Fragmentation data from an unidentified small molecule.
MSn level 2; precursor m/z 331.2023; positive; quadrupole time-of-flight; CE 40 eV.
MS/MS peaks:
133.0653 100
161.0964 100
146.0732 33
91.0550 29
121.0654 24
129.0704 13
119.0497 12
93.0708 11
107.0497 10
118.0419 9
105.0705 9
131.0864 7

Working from [M+H]+: M = 331.2023 - 1.0073 = 330.1950 Da.
10 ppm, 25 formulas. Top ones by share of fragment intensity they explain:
C12H26N8OS 0.0 ppm, 96%
C19H26N2O3 +2.1 ppm, 100%
C13H27N6O2P +5.2 ppm, 96%
C12H23FN8O2 +6.7 ppm, 96%
Best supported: C19H26N2O3, mass error +2.1 ppm, RDBE 8.
Explained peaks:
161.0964 C11H13O+, loss of C8H14N2O2
146.0732 C10H10O+, loss of C9H17N2O2
133.0653 C9H9O+, loss of C10H18N2O2
129.0704 C10H9+, loss of C9H18N2O3
121.0654 C8H9O+, loss of C11H18N2O2
119.0497 C8H7O+, loss of C11H20N2O2
107.0497 C7H7O+, loss of C12H20N2O2
93.0708 C7H9+, loss of C12H18N2O3
91.0550 C7H7+, loss of C12H20N2O3
Parts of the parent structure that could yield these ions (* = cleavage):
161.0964 *C1(c2cccc(OC)c2)CCC1
146.0732 *Oc1cccc(C2(*)CCC2)c1
129.0704 *c1cccc(C2(*)CCC2)c1
107.0497 *c1cccc(OC)c1
Structure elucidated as C=CC1OCCC1CNC(=O)NC1(c2cccc(OC)c2)CCC1; its formula is C19H26N2O3.
